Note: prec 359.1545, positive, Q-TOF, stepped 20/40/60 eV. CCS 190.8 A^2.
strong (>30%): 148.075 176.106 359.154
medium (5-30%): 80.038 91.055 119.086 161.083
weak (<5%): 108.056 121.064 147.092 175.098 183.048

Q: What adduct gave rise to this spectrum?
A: [M+H]+
Q: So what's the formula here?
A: C18H22N4O2S
Q: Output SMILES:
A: CC(C)c1ccc(S(=O)(=O)Nc2ccc3nnc(C(C)C)n3c2)cc1
